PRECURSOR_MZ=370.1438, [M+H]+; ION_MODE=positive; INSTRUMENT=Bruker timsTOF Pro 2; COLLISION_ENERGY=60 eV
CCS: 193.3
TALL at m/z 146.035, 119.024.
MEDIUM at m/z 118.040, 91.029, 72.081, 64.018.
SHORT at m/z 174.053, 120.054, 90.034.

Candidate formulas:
C19H20ClN5O (+2.4 ppm), C15H25ClFNO6 (+2.9 ppm), C18H24ClNO5 (+6.0 ppm), C17H24NO6P (+6.5 ppm); 87 CHNOPSFCl formulas within 10 ppm
What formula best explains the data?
C19H20ClN5O
What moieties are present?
amide; tertiary amine; benzene ring; pyridine; pyrrolidine; aryl chloride
Annotated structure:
O=C(NCC(c1cccc(Cl)c1)N1CCCC1)c1ccc2nncn2c1
